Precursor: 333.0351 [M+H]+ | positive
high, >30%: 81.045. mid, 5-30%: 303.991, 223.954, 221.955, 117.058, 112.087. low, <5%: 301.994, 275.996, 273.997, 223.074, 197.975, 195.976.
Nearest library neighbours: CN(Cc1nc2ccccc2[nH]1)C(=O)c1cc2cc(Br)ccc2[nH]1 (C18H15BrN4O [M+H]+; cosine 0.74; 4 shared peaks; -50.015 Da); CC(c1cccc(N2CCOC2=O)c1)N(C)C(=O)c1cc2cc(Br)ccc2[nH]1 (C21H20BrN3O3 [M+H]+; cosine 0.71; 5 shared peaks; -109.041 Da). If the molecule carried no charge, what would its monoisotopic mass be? 332.0273. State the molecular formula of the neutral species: C14H13BrN4O. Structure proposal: c1cc(Br)cc2cc(C(=O)N(C)Cc3c[nH]cn3)[nH]c12. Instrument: Bruker timsTOF Pro 2. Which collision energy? 40 eV. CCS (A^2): 175.8.
